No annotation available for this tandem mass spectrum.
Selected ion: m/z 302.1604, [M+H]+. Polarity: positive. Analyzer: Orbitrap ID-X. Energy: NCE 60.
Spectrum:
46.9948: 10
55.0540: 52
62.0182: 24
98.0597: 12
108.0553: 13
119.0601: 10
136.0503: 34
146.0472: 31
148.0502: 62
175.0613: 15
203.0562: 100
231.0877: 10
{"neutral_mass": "301.1539", "precursor_ion": "C15H20N5O2+", "formula": "C15H19N5O2", "smiles": "CCOc1ccc(-n2ncc(C(=O)N3CCCC3)c2C)nn1"}
